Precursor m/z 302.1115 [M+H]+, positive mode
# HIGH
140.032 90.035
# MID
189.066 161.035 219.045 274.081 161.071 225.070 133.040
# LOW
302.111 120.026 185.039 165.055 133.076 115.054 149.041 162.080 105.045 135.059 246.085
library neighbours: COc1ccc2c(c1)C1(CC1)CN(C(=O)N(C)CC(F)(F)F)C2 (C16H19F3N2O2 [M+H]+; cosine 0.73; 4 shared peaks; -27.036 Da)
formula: C13H14F3N3O2
groups: amide; benzene ring; imidazole; trifluoromethyl
smiles: CCn1c(=O)[nH]c2cc(C(=O)N(C)CC(F)(F)F)ccc21
instrument: Bruker timsTOF Pro 2
collision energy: 40 eV
ccs: 165.1
